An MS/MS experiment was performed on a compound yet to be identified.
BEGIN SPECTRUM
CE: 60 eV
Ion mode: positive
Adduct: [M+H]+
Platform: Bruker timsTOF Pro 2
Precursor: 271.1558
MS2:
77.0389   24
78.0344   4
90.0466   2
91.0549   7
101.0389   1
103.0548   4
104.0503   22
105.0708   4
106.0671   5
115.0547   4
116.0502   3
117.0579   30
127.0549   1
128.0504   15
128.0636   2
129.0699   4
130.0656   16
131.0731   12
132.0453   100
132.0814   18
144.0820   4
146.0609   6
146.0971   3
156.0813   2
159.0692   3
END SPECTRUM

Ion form [M+H]+; neutral M computed as 271.1558 - 1.0073 = 270.1485.
Entry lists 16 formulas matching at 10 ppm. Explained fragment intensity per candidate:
C15H18N4O +1.7 ppm, 98%
C12H19FN4O2 -2.5 ppm, 47%
C8H15FN10 +7.4 ppm, 61%
Result: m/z 132.0453 explained (C8H6NO+, C15H18N4O); not explained (C8H15FN10).
The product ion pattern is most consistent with C15H18N4O (mass error +1.7 ppm, RDBE 9).
Annotated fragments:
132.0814 C9H10N+, loss of C6H9N3O
132.0453 C8H6NO+, loss of C7H13N3
131.0731 C9H9N+, loss of C6H10N3O
130.0656 C9H8N+, loss of C6H11N3O
128.0504 C9H6N+, loss of C6H13N3O
117.0579 C8H7N+, loss of C7H12N3O
104.0503 C7H6N+, loss of C8H13N3O
91.0549 C7H7+, loss of C8H12N4O; benzyl/tropylium
77.0389 C6H5+, loss of C9H14N4O; phenyl
Likely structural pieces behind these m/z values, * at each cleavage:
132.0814 *C1Cc2ccccc2N(*)C1
131.0731 *C1Cc2ccccc2N(*)C1
130.0656 *C1Cc2ccccc2N(*)C1
128.0504 *C1Cc2ccccc2N(*)C1
The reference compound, C(Cn1cncn1)C(=O)N1CC(C)Cc2ccccc21, has the formula C15H18N4O.
